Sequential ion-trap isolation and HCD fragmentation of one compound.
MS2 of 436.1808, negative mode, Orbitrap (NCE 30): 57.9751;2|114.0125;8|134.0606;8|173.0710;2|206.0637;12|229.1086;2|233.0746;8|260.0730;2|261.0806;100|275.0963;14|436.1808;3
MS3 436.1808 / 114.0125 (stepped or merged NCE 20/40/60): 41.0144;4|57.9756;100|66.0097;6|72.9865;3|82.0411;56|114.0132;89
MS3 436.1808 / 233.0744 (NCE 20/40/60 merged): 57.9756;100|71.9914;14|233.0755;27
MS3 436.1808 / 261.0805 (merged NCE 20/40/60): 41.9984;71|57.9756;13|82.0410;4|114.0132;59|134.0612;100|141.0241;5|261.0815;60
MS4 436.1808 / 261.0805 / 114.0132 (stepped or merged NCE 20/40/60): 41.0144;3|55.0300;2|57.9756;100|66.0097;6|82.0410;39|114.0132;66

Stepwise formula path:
C23H26N5O2S-, minus C20H22N2O2 gives C3H4N3S-
C23H26N5O2S-, minus C11H13NO gives C12H13N4OS-, minus C9H9NO gives C3H4N3S-
Q: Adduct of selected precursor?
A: [M-H]-
Q: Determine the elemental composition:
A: C23H27N5O2S
Q: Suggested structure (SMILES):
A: CCc1cccc(C)c1NC(=O)CSc1nnc(CNC(=O)c2cccc(C)c2)n1C
